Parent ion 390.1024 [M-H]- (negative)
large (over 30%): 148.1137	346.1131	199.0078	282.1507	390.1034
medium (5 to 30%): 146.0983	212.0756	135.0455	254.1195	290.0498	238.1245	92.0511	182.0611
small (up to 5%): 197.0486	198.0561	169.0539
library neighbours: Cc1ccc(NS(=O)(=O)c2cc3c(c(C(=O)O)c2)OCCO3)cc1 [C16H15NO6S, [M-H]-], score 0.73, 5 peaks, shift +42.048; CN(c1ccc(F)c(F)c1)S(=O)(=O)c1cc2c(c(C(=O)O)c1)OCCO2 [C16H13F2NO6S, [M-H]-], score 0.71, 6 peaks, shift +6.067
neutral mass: 391.1090
formula: C19H21NO6S
fragments: 346.1131 C18H20NO4S-; 290.0498 C14H12NO4S-; 212.0756 C10H14NO2S-; 199.0078 C8H7O4S-; 148.1137 C10H14N-; 146.0983 C10H12N-; 135.0455 C8H7O2-; 92.0511 C6H6N-
smiles: CCCCN(c1ccccc1C(=O)O)S(=O)(=O)c1ccc2c(c1)OCCO2
instrument: Bruker timsTOF Pro 2
collision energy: 20/40/60 eV combined
ccs: 184.8
